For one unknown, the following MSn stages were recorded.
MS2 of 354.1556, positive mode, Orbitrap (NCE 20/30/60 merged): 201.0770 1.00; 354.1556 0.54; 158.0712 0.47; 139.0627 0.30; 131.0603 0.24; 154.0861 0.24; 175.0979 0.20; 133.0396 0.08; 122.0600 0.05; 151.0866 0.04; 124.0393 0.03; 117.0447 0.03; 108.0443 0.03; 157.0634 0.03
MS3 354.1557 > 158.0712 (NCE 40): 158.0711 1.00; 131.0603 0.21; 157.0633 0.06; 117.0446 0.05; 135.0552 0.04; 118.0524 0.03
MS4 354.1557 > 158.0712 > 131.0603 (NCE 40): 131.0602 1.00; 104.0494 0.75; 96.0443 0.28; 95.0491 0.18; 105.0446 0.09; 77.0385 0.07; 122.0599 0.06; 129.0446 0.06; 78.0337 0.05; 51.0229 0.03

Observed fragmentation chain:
C18H20N5O3+ -(C9H12N2O3)-> C9H8N3+ -(CHN)-> C8H7N2+
Question: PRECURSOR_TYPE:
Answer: [M+H]+
Question: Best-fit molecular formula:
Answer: C18H19N5O3
Question: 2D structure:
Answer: COc1ccc(OC)c(NC(=O)NCc2cccnc2-n2ccnc2)c1
